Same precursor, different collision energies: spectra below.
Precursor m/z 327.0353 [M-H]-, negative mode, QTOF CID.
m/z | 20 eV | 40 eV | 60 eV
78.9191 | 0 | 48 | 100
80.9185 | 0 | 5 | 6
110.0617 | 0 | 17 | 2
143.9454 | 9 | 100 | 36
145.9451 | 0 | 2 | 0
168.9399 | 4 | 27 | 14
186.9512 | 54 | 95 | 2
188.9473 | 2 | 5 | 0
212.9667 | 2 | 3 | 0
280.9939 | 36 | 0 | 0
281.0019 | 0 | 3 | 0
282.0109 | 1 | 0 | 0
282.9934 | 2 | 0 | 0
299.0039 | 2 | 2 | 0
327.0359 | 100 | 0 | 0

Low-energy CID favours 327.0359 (C13H16BrN2O3-), whereas high-energy CID favours 78.9191 (Br-).
Question: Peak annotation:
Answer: 280.9939 C11H10BrN2O2-; 186.9512 C5H4BrN2O-; 168.9399 C5H2BrN2-; 143.9454 C4H3BrN-; 110.0617 C6H8NO-; 78.9191 Br-
Question: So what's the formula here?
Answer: C13H17BrN2O3
Question: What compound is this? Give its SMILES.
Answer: CCOC(=O)C1CCCN(C(=O)c2cc(Br)c[nH]2)C1
